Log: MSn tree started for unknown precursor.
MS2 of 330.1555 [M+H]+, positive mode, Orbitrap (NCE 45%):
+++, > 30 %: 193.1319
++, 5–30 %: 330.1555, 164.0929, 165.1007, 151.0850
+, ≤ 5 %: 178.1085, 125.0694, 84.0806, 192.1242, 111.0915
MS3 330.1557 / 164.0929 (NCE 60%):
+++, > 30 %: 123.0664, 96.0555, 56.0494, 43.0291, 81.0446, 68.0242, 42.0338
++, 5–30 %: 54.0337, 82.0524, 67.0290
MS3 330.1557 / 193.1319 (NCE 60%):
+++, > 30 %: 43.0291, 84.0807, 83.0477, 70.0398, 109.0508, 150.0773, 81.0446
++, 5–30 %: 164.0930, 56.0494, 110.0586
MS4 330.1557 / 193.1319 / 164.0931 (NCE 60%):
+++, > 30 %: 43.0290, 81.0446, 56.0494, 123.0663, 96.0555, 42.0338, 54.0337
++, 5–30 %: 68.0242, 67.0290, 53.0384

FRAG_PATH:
C16H20N5O3+, minus C9H10O3 gives C7H10N5+
C16H20N5O3+, minus C7H5O3 gives C9H15N5+, minus C2H5 gives C7H10N5+
1. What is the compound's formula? C16H19N5O3
2. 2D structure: Nc1nc(COc2ccc3c(c2)OCO3)nc(N2CCCCC2)n1
